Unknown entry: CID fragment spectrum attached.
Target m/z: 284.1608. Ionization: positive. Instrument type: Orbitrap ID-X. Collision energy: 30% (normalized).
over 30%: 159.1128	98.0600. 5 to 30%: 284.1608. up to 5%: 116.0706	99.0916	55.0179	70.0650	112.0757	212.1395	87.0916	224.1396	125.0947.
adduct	[M+H]+
formula	C13H21N3O4
smiles	COCC(=O)N1CCN(C(=O)C2CCCC(=O)N2)CC1
